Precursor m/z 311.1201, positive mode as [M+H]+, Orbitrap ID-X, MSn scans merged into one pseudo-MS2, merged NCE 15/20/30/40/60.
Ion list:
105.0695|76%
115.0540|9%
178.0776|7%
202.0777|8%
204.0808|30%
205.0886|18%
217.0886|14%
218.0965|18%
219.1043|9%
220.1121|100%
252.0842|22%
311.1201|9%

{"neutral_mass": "310.1140", "precursor_ion": "C18H19N2OS+", "fragments": "220.1121 C16H14N+, 204.0808 C15H10N+, 105.0695 C8H9+", "formula": "C18H18N2OS", "rdbe": "11", "groups": "amide, thioether, benzene ring, indole", "smiles": "Cc1ccccc1Cn1cc(SCC(N)=O)c2ccccc21"}
